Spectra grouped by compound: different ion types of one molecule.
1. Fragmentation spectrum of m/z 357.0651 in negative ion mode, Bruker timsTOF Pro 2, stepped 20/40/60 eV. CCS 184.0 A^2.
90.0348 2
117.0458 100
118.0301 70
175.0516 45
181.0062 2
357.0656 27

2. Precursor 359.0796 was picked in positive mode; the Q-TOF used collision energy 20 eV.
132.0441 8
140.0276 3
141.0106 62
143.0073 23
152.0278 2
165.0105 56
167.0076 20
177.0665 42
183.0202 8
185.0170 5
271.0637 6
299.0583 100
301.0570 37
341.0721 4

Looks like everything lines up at 358.0724 from 357.0651 as [M-H]-; 358.0723 from 359.0796 as [M+H]+ neutral.
FORMULA	C18H15ClN2O4
FRAGMENTS	from the [M-H]- precursor, 175.0516 C9H7N2O2-, 118.0301 C7H4NO-
SMILES	N#Cc1ccc(OCC(=O)NC(CC(=O)O)c2ccccc2Cl)cc1
NAME	3-(2-chlorophenyl)-3-[2-(4-cyanophenoxy)acetamido]propanoic acid
